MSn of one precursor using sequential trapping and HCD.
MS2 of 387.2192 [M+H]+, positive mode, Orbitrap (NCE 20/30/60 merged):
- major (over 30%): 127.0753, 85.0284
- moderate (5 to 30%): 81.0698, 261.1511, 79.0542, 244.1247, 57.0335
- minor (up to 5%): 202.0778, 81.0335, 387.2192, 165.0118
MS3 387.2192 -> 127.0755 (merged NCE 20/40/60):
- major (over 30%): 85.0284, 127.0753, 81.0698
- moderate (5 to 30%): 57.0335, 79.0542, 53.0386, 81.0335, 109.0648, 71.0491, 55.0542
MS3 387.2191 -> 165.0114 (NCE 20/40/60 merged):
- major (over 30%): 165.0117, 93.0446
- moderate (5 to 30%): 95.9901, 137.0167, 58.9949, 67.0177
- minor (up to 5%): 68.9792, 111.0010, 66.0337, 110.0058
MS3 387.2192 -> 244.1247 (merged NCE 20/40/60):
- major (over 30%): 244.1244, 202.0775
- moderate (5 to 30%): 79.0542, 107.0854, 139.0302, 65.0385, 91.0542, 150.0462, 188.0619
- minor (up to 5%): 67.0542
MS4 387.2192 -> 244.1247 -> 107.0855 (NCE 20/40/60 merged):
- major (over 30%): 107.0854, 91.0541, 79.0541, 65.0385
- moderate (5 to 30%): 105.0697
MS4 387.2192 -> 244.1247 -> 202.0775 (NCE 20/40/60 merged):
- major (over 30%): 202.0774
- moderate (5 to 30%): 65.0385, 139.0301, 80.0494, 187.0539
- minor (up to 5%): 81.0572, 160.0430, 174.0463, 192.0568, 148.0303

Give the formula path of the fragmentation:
C21H28FN4O2+ -(C14H17FN4)-> C7H11O2+
C21H28FN4O2+ -(C7H13NO2)-> C14H15FN3+ -(C6H4FN3)-> C8H11+
C21H28FN4O2+ -(C7H13NO2)-> C14H15FN3+ -(C3H6)-> C11H9FN3+
Formula	C21H27FN4O2
Smiles	N#Cc1cnc(N2CCC(C3(NC(=O)CCC4CCCO4)CC3)CC2)c(F)c1
